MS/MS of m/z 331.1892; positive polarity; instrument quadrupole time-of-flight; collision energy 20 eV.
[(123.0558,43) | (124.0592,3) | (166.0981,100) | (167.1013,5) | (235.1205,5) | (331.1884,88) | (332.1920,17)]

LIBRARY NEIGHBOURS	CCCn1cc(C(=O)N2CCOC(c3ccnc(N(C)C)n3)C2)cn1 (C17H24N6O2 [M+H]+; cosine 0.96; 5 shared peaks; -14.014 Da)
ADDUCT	[M+H]+
NEUTRAL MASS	330.1804
FORMULA	C16H22N6O2
FRAGMENTS	235.1205 C11H15N4O2+, 166.0981 C8H12N3O+, 123.0558 C6H7N2O+
SMILES	n1(CC)cc(C(=O)N2CCOC(c3ccnc(N(C)C)n3)C2)cn1
